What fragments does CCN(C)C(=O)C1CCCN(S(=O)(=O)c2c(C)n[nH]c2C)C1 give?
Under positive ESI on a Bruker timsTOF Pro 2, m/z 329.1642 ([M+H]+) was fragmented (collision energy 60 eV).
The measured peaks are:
m/z	intensità	assegnazione
68.0502	4	C4H6N+
80.0491	5	C5H6N+
82.0662	15	C5H8N+
83.0737	7	C5H9N+
84.0814	100	C5H10N+
93.9964	3	CH4NO2S+
95.0617	13	C5H7N2+
110.0615	3	C6H8NO+
111.0558	11
112.0756	3	C6H10NO+
114.0928	4	C6H12NO+
122.0273	7	C3H8NO2S+
123.0664	4
159.0227	85
Ion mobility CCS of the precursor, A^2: 171.7
